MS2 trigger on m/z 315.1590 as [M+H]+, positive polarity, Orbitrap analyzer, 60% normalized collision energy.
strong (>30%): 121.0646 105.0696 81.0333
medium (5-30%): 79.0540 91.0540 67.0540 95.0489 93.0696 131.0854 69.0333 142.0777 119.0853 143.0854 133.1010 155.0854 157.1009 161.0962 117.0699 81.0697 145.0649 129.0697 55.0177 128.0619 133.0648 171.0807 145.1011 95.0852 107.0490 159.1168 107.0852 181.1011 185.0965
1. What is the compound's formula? C19H22O4
2. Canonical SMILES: CC1=CC(=O)CC2C1CCC(C)C21COC(c2ccoc2)C1=O
